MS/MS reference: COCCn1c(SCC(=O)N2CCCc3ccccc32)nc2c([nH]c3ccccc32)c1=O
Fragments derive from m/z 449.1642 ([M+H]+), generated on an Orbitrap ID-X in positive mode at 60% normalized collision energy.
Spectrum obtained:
59.0489  44% C3H7O+
84.0804  17%
101.0230  5%
118.0648  19% C8H8N+
171.0550  95%
189.0655  100%
199.0497  24%
201.0111  4% C10H5N2OS+
230.0379  73% C11H8N3OS+
244.0537  7% C12H10N3OS+
258.0328  47% C12H8N3O2S+
316.0744  4% C15H14N3O3S+
